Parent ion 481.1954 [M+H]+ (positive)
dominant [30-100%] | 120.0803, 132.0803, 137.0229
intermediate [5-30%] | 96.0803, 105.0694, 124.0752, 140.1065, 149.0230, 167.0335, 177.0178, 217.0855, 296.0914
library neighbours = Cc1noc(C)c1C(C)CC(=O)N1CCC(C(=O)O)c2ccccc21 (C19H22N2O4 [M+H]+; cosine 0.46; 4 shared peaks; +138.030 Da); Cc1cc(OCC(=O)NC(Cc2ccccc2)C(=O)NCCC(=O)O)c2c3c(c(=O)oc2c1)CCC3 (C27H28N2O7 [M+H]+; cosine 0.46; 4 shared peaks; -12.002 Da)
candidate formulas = C22H30ClFN6OS (+1.4 ppm), C12H31ClFN10O5P (-1.6 ppm), C26H28N2O7 (-3.2 ppm), C22H32N4O4S2 (+3.4 ppm); 143 CHNOPSFCl formulas within 5 ppm
formula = C26H28N2O7
fragments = 137.0229 C7H5O3+, 132.0803 C9H10N+, 120.0803 C8H10N+
groups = carboxylic acid; amide; ketone; benzene ring; piperidine
smiles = CC(=O)N1CCC2(CC1)CC(=O)c1ccc(OCC(=O)NC(Cc3ccccc3)C(=O)O)cc1O2
instrument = Orbitrap ID-X
collision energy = NCE 60%
